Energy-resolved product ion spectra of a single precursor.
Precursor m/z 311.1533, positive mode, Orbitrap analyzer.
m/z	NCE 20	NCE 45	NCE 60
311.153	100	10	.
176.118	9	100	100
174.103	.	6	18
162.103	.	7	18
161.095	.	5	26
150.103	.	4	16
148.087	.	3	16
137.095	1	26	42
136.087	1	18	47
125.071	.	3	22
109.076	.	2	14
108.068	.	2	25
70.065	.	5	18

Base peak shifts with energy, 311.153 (C14H23N4O2S+) first, then 176.118 (C10H14N3+) at the top of the ramp.
Precursor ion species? [M+H]+. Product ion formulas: 176.118 C10H14N3+; 174.103 C10H12N3+; 162.103 C9H12N3+; 161.095 C9H11N3+; 150.103 C8H12N3+; 148.087 C8H10N3+; 137.095 C7H11N3+; 136.087 C7H10N3+. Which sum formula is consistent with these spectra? C14H22N4O2S. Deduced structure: Cc1cc(C)nc(N2CCC(N(C)S(=O)(=O)C3CC3)C2)n1. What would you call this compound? N-[1-(4,6-dimethylpyrimidin-2-yl)pyrrolidin-3-yl]-N-methylcyclopropanesulfonamide.
